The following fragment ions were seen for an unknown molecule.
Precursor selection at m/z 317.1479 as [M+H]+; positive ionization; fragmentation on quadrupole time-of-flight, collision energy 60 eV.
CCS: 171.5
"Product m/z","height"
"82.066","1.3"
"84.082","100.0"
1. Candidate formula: C15H19F3N2O2
2. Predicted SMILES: Cc1c(NC(=O)C2CCCCN2)cccc1OCC(F)(F)F
